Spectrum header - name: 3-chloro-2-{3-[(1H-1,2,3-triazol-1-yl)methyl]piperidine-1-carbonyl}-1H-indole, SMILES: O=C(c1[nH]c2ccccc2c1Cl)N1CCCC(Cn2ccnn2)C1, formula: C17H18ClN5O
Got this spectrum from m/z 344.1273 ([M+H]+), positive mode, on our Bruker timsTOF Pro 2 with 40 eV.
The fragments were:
**major (>30%)** 178.0058
**moderate (5-30%)** 193.1085,167.1296,150.0109,98.0970
**minor (<5%)** 164.0264,123.0000
